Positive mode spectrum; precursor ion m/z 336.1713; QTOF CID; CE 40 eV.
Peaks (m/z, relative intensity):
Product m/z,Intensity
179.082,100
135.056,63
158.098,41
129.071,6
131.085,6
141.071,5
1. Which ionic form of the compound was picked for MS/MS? [M+H]+
2. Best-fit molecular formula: C20H21N3O2
3. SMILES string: n1c(C)cc(C(=O)N2CCCCC2c2ccccc2)c2c(C)noc12
4. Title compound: 1-{3,6-dimethyl-[1,2]oxazolo[5,4-b]pyridine-4-carbonyl}-2-phenylpiperidine
